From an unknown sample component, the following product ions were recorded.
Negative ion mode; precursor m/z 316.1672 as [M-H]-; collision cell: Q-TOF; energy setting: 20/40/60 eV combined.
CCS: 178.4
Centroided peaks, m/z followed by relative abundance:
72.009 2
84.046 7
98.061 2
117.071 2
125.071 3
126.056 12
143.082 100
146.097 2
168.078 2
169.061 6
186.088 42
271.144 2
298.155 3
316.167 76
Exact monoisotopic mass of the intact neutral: 317.1739. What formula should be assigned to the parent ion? C17H22N3O3-. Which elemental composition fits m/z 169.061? C7H9N2O3-. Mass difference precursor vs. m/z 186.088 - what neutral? C10H10. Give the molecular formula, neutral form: C17H23N3O3. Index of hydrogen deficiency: 8. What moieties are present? amide, urea, benzene ring. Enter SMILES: NC(=O)C1CCC(CNC(=O)N2CCc3ccccc3CC2)O1.
